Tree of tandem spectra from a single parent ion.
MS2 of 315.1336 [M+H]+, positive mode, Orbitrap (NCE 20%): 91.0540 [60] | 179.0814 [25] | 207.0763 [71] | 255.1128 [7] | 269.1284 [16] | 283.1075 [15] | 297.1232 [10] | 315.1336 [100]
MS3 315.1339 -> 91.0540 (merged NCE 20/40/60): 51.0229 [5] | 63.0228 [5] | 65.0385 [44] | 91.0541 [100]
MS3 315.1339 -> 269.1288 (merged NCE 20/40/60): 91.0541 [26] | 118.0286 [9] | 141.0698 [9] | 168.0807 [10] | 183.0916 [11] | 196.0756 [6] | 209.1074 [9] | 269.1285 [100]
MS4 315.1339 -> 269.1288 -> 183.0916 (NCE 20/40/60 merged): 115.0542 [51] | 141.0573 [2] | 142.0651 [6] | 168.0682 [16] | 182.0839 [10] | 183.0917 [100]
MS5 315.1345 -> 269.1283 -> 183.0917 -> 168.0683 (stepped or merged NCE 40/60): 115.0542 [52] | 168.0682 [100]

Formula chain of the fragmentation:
C17H19N2O4+ -(C10H12N2O4)-> C7H7+
C17H19N2O4+ -(CH2O2)-> C16H17N2O2+
1. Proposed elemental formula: C17H18N2O4
2. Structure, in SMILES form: COC(=O)C(=Cc1cnc(C)n1Cc1ccccc1)CC(=O)O
